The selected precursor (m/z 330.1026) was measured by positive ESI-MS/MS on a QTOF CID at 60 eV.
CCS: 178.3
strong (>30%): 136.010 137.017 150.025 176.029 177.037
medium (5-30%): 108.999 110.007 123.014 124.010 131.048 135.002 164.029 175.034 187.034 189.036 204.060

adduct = [M+H]+
neutral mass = 329.0946
precursor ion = C15H16N5O2S+
fragments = 176.029 C8H6N3S+; 137.017 C6H5N2S+; 136.010 C6H4N2S+
formula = C15H15N5O2S
rdbe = 11
groups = amide; aniline nitrogen; pyrrolidine; thiophene; pyrimidine
smiles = C1CCN(c2ncnc3sccc23)C1C(=O)Nc1conc1C
